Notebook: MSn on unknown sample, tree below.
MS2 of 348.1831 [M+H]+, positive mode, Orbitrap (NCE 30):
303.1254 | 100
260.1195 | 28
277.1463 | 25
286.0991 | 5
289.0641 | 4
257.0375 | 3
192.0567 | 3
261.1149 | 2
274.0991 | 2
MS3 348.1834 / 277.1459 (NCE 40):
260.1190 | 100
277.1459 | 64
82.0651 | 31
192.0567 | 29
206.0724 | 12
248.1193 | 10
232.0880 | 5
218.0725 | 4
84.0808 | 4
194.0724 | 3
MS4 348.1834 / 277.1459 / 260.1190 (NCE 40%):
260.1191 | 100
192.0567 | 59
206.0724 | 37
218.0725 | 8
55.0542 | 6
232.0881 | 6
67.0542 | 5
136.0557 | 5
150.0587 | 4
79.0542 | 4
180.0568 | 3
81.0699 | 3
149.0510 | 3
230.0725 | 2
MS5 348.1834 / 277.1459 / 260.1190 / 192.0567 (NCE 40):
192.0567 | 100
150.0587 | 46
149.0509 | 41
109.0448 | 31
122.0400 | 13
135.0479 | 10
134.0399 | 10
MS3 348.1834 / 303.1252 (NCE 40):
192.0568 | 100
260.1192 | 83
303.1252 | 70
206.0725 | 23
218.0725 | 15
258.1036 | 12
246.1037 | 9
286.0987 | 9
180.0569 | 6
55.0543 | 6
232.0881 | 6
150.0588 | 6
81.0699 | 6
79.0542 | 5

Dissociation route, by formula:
C17H23FN5O2+, minus C3H5NO gives C14H18FN4O+, minus H3N gives C14H15FN3O+, minus C5H8 gives C9H7FN3O+
C17H23FN5O2+, minus C2H7N gives C15H16FN4O2+
formula	C17H22FN5O2
smiles	CCNC(=O)N1CCC(Cc2n[nH]c(=O)n2-c2ccccc2F)CC1
